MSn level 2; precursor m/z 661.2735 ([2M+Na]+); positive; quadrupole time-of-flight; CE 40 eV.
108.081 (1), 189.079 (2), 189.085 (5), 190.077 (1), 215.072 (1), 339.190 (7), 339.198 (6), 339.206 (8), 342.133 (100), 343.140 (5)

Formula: C17H21NO5
Smiles: O=C(O)CC1COCCN1C(=O)c1cccc(C2CCOC2)c1
